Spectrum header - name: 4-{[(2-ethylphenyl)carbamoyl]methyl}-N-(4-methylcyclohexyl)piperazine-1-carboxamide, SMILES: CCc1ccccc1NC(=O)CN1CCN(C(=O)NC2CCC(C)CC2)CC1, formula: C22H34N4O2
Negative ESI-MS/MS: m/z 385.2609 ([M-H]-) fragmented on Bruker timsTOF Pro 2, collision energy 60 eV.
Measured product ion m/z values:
+++ (above 30% of base peak):
120.083 [C8H10N-] 246.162 [C14H20N3O-]
++ (5-30%):
160.076 [C10H10NO-]
+ (below 5%):
131.036 146.059 158.061 [C10H8NO-] 228.150 [C14H18N3-]
CCS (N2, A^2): 204.8
